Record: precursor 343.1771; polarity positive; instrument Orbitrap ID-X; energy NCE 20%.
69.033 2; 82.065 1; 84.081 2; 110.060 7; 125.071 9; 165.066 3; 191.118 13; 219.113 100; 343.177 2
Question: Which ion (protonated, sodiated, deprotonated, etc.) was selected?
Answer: [M+H]+
Question: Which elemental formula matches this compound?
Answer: C18H22N4O3
Question: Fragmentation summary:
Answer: 219.113 C12H15N2O2+, 191.118 C11H15N2O+, 125.071 C6H9N2O+
Question: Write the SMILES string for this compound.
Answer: n1c(C)cc(C)nc1OC1CCCN(C(=O)c2cc(C3CC3)on2)C1
